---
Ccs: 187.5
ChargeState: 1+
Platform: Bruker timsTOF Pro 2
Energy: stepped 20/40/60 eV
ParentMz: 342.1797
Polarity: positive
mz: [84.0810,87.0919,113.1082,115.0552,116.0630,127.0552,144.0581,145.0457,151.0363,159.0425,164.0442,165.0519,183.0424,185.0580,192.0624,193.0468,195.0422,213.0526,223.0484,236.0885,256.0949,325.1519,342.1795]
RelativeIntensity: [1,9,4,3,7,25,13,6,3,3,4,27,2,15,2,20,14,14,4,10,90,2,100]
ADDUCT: [M+H]+
FORMULA: C17H22F3N3O
SMILES: O=C(NCCN1CCNCC1)C1CC1c1ccc(C(F)(F)F)cc1
